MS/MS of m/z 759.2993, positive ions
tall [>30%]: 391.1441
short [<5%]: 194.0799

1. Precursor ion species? [2M+Na]+
2. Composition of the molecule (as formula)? C18H22F2N2O4
3. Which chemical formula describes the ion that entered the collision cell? C36H44F4N4NaO8+
4. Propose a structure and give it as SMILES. CC(=O)N1CCC(C(=O)N(CCC(=O)O)Cc2cccc(F)c2F)CC1
5. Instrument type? Bruker timsTOF Pro 2
6. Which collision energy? 40 eV
7. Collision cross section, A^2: 263.1
